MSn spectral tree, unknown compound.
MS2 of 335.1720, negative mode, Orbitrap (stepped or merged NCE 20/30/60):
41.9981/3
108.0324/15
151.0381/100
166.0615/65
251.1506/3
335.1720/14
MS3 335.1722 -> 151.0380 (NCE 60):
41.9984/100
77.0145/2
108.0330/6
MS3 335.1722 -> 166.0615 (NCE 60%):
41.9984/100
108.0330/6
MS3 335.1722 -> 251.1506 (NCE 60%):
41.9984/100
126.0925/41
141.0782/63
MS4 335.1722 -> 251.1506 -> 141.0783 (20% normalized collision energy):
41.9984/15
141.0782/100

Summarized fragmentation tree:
C16H23N4O4- -(C10H18NO2)-> C6H5N3O2-
C16H23N4O4- -(C9H15NO2)-> C7H8N3O2-
C16H23N4O4- -(C4H4O2)-> C12H19N4O2-
Precursor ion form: [M-H]-. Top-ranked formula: C16H24N4O4. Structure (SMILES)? COc1ncc(NC(=O)NC2CC(C)(C)OC2(C)C)cc1C(N)=O.
